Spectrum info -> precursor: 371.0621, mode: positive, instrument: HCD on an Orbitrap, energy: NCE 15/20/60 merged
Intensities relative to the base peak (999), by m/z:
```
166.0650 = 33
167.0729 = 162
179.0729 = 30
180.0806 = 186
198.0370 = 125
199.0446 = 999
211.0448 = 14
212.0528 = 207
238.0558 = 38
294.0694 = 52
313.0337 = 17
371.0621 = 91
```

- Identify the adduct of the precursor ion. [M+H]+
- Assigned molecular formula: C17H14N4O2S2
- Annotation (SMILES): NC(=O)CSc1nnc(CN2c3ccccc3Sc3ccccc32)o1
